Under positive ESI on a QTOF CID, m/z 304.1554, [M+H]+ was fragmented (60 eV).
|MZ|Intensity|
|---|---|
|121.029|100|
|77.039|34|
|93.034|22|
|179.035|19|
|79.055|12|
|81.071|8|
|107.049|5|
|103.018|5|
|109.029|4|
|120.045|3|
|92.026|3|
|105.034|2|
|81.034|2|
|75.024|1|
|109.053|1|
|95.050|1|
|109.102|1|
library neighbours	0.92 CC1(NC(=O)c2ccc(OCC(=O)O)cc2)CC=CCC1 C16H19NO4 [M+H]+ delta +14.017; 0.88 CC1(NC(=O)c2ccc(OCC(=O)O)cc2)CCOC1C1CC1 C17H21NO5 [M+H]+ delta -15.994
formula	C17H21NO4
smiles	O=C(O)COc1ccc(C(=O)NC2CCC=CCCC2)cc1
